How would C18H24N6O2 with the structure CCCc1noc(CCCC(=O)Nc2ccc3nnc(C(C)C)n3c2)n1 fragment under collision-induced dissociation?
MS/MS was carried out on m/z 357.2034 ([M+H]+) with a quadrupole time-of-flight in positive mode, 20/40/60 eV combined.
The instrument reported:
mass/charge	RA
81.0453	45
108.0558	220
139.0504	46
175.0987	39
177.1139	100
245.1403	99
273.1352	190
357.2043	999
